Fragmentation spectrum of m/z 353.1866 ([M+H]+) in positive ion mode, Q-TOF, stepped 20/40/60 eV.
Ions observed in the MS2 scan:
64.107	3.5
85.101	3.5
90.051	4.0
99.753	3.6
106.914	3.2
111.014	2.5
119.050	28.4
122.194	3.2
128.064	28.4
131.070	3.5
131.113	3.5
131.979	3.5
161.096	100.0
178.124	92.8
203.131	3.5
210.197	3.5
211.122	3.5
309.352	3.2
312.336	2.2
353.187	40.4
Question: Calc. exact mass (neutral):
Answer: 352.1787
Question: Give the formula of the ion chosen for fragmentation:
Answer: C21H25N2O3+
Question: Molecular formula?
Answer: C21H24N2O3
Question: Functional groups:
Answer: amide; methoxy; benzene ring; pyrrolidine
Question: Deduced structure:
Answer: COc1ccc(C2CCCN2C(=O)CNC(=O)Cc2ccccc2)cc1
